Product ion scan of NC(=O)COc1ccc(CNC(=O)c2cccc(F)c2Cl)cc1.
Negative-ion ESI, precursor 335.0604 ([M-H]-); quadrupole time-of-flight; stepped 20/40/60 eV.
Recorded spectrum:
# big peaks
171.9971 [C7H4ClFNO-] 118.0305 162.0565 [C9H8NO2-] 120.0449 [C7H6NO-] 132.0451 [C8H6NO-] 128.9921 [C6H3ClF-] 335.0602 [C16H13ClFN2O3-]
# mid-size peaks
119.0497 [C8H7O-]
CCS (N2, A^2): 183.4
